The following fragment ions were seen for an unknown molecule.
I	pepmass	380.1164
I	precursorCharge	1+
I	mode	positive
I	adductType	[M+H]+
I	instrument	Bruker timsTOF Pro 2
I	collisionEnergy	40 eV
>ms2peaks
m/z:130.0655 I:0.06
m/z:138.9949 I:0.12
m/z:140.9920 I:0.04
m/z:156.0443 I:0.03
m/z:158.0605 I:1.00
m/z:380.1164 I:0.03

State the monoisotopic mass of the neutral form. 379.1088. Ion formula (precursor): C21H19ClN3O2+. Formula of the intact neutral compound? C21H18ClN3O2. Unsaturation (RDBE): 14. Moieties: amide; benzene ring; pyridine; piperazine; aryl chloride. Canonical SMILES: O=C(c1ccc(Cl)cc1)N1CCN(C(=O)c2cccc3ncccc23)CC1. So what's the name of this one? 5-[4-(4-chlorobenzoyl)piperazine-1-carbonyl]quinoline.
